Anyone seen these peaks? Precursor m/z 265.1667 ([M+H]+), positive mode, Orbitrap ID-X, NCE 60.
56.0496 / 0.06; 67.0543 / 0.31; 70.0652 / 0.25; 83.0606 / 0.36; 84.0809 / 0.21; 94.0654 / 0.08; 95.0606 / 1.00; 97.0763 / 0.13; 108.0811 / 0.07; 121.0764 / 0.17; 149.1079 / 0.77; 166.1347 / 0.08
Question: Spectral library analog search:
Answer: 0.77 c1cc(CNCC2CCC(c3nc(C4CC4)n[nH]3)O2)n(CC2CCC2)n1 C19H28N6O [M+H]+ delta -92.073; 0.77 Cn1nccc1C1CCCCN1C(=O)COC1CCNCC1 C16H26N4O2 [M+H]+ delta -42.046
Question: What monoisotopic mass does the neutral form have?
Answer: 264.1586
Question: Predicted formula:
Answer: C13H20N4O2
Question: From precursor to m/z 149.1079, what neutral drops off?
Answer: C4H8N2O2
Question: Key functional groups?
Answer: amide, piperidine, pyrazole
Question: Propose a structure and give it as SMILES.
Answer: CC(=O)NCC(=O)N1CCCCC1c1ccnn1C
